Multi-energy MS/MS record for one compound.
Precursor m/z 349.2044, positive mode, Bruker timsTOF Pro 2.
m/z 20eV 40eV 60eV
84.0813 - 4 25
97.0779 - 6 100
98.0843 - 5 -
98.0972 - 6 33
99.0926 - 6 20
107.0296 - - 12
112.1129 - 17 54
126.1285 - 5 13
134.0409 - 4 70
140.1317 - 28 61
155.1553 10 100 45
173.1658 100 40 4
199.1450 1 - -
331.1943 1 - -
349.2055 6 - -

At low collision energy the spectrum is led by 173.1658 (C9H21N2O+); at high energy, 97.0779 (C5H9N2+) takes over.
1. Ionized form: [M+H]+
2. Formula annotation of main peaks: 173.1658 C9H21N2O+, 155.1553 C9H19N2+, 140.1317 C8H16N2+, 134.0409 C8H5FN+, 126.1285 C8H16N+, 112.1129 C7H14N+, 107.0296 C7H4F+, 99.0926 C5H11N2+
3. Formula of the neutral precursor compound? C18H25FN4O2
4. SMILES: CC1CN(CC(C)(C)O)CCN1C(=O)NCc1cc(C#N)ccc1F
